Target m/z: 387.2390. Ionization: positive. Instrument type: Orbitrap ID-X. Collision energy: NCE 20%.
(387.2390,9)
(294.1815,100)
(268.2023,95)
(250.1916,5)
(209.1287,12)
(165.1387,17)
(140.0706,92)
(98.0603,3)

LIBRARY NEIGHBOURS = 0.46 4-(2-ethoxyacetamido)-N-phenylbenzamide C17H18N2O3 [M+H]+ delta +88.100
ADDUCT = [M+H]+
FORMULA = C21H30N4O3
SMILES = CN(CC1CCN(C(=O)Nc2ccccc2)CC1)C(=O)CCN1CCCC1=O
